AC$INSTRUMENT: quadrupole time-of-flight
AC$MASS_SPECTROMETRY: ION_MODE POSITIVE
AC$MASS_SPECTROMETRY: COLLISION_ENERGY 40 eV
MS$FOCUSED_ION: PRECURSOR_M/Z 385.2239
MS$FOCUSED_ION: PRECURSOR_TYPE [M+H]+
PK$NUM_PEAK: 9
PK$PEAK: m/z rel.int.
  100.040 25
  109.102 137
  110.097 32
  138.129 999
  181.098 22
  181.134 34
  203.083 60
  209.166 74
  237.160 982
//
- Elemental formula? C21H28N4O3
- Structure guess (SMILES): COc1ccc(-c2noc(CCC(=O)N3CCC4(CCNCC4)CC3)n2)cc1
